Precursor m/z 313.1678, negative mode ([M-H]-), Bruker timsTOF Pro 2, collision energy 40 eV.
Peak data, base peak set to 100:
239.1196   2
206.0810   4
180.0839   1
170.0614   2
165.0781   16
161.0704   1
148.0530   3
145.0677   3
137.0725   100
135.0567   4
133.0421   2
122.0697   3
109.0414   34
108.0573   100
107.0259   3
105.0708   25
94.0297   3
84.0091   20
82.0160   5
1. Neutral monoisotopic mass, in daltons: 314.1743
2. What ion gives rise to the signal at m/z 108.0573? C5H6N3-
3. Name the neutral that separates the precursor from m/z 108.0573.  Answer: C12H15NO2
4. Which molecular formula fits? C17H22N4O2
5. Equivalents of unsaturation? 9
6. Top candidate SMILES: c1(C2CC2)cn(CC(=O)NC(CO)Cc2ccccc2C)nn1
